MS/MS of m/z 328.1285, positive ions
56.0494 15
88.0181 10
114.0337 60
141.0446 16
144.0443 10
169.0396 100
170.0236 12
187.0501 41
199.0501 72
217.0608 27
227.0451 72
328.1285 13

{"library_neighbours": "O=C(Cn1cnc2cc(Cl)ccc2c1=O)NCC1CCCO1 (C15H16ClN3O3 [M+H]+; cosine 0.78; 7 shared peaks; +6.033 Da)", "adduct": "[M+H]+", "formula": "C17H17N3O4", "fragments": "227.0451 C12H7N2O3+; 199.0501 C11H7N2O2+; 169.0396 C10H5N2O+", "smiles": "c1ccc2c(c1)oc1c(=O)n(CC(=O)NC3CCOCC3)cnc12", "instrument": "Orbitrap ID-X, MSn scans merged into one pseudo-MS2", "collision_energy": "stepped or merged NCE 20/30/40/60"}
